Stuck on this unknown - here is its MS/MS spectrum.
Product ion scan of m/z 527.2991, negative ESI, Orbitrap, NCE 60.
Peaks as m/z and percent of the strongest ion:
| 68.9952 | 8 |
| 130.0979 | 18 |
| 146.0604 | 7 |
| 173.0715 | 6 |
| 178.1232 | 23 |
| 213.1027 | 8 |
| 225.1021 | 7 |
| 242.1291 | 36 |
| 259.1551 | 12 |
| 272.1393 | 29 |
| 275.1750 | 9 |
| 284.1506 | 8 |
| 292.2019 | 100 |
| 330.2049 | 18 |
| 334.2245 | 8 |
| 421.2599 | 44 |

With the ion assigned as [M+HCOO]-, the free molecule has mass 527.2991 - 44.9982 = 482.3009.
Of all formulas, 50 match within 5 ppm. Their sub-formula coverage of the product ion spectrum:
C26H38N6O3 +0.7 ppm, 98%
C22H42F3N4O2P +2.4 ppm, 98%
C20H39N10O2P +2.9 ppm, 98%
Result: C26H38N6O3 (+0.7 ppm, RDBE 11). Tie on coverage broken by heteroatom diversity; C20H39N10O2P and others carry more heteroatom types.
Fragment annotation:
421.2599 C25H33N4O2-, loss of C2H6N2O3
292.2019 C16H26N3O2-, loss of C11H13N3O3
272.1393 C15H18N3O2-, loss of C12H21N3O3
242.1291 C14H16N3O-, loss of C13H23N3O4
178.1232 C11H16NO-, loss of C16H23N5O4
Conclusion: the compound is NC(=O)C(Cc1ccccc1)NC(=O)C(CCCN=C(N)N)NC(=O)C12CC3CC(CC(C3)C1)C2, formula C26H38N6O3.
State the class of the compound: Organic acids and derivatives > Carboxylic acids and derivatives > Amino acids, peptides, and analogues
